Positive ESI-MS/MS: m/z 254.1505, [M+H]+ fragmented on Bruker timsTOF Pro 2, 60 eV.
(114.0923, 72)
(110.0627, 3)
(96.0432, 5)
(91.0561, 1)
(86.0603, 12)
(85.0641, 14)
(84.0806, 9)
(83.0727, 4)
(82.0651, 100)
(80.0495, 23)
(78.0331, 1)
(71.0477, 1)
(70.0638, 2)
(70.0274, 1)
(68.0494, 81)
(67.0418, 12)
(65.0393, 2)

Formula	C12H19N3O3
Fragments	114.0923 C6H12NO+, 85.0641 C5H9O+, 82.0651 C5H8N+, 80.0495 C5H6N+, 68.0494 C4H6N+
Smiles	c1(C)nocc1CN1CCCC1(COC)C(N)=O
